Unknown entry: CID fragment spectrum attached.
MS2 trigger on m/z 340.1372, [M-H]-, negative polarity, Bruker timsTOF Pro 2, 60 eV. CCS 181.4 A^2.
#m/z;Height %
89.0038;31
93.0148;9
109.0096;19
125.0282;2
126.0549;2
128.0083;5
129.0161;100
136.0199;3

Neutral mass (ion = [M-H]-): 340.1372 + 1.0073 = 341.1445 Da.
48 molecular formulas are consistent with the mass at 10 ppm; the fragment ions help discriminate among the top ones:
C17H21F2NO4 +1.8 ppm, 100%
C13H20FN7OS +3.1 ppm, 100%
C17H24FNO3S -4.7 ppm, 100%
C20H20FNO3 +5.1 ppm, 100%
C15H18F3N5O -5.5 ppm, 100%
On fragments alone C17H21F2NO4 and C20H20FNO3 are a draw. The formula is C17H21F2NO4 (+1.8 ppm, RDBE 7).
Top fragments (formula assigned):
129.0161 C6H3F2O-, loss of C11H17NO3
128.0083 C6H2F2O-, loss of C11H18NO3
109.0096 C6H2FO-, loss of C11H18FNO3
93.0148 C6H2F-, loss of C11H18FNO4
89.0038 C6HO-, loss of C11H19F2NO3
Substructure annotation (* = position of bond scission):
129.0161 *Oc1ccc(F)cc1F
128.0083 *Oc1ccc(F)cc1F
What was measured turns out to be c1cc(OC(C(=O)N2CCC(C(=O)O)CC2)C(C)C)c(F)cc1F, i.e. C17H21F2NO4.
